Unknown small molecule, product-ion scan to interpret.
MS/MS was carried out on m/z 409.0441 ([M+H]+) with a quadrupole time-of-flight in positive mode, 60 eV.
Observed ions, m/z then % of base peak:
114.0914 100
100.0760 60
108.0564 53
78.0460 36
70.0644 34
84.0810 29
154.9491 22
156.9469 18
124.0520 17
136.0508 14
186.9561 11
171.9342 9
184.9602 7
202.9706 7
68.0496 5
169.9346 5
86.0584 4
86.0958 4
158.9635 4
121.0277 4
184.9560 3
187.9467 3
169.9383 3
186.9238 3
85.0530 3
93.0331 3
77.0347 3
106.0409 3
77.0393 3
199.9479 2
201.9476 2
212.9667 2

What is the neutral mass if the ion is [M+H]+? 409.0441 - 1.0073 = 408.0368 Da.
Elemental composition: C14H21BrN2O5S, +3.4 ppm, RDBE 5.
MS2 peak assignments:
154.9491 C6H4Br+, loss of C8H18N2O5S
114.0914 C6H12NO+, loss of C8H10BrNO4S
108.0564 C7H8O+, loss of C7H14BrN2O4S
100.0760 C5H10NO+, loss of C9H12BrNO4S; methylene-morpholinium
84.0810 C5H10N+, loss of C9H12BrNO5S
78.0460 C6H6+, loss of C8H16BrN2O5S
70.0644 C4H8N+, loss of C10H14BrNO5S
For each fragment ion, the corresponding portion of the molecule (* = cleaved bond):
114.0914 *CCN1CCOCC1
100.0760 *CN1CCOCC1
The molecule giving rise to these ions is COc1cc(S(=O)(=O)NCCN2CCOCC2)c(OC)cc1Br (C14H21BrN2O5S).
